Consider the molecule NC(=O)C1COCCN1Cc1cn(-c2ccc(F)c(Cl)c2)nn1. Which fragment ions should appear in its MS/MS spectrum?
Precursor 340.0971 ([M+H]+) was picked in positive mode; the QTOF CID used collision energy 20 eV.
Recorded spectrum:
86.0603 15
113.0724 2
124.0766 10
131.0824 16
182.0176 37
200.0282 2
227.0395 2
239.0756 4
267.0695 14
295.0764 100
312.0909 12
340.0985 18
Ion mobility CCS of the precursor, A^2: 176.8
